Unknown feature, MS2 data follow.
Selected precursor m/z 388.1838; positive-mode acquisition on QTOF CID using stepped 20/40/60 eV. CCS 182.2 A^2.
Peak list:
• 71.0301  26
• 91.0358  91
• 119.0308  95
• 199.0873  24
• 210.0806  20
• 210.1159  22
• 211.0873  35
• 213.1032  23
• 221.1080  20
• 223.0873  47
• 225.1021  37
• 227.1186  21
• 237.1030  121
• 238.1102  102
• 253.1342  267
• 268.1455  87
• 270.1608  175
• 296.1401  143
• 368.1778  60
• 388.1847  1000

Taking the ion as [M+H]+, the neutral mass is 388.1838 - 1.0073 = 387.1765 Da.
82 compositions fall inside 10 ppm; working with C21H23F2N3O2 (+1.8 ppm; RDBE 11).
So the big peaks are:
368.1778 C21H23FN3O2+, loss of hydrogen fluoride (FH)
296.1401 C17H18N3O2+, loss of C4H6F2
238.1102 C15H14N2O+, loss of C6H10F2NO
119.0308 C5H5F2O+, loss of C16H19N3O
91.0358 C4H5F2+, loss of C17H19N3O2
Best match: COc1ccccc1-c1ccnc(C2CCN(C(=O)C3CC3C(F)F)CC2)n1 [C21H23F2N3O2]
FYI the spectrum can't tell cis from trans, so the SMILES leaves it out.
